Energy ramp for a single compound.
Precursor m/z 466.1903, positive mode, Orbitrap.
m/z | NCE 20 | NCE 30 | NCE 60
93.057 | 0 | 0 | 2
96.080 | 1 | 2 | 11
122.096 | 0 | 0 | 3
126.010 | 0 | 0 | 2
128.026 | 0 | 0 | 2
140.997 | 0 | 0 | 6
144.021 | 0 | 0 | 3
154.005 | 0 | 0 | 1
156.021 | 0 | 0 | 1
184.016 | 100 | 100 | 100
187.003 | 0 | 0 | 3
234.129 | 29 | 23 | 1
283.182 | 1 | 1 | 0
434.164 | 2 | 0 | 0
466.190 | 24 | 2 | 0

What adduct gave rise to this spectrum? [M+H]+. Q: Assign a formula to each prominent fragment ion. 234.129 C14H17FNO+, 184.016 C8H7ClNO2+, 96.080 C6H10N+. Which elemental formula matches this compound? C23H29ClFN3O4. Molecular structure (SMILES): COc1cc(N)c(Cl)cc1C(=O)NC1CCN(CCCOc2ccc(F)cc2)CC1OC. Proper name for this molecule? cisapride.
